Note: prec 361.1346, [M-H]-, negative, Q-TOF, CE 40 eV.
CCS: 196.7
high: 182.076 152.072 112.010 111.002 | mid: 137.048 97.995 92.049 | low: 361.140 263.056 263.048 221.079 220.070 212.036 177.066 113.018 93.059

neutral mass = 362.1413
precursor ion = C17H21N4O3S-
fragments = 182.076 C8H12N3S-; 152.072 C8H10NO2-; 112.010 C4H4N2S-; 111.002 C4H3N2S-; 97.995 C3H2N2S-
formula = C17H22N4O3S
rdbe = 9
groups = ester, amide, methoxy, tertiary amine, pyrrolidine, thiazole
smiles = COC(=O)c1c(C)[nH]c(C(=O)Nc2nc(CN3CCCC3)cs2)c1C
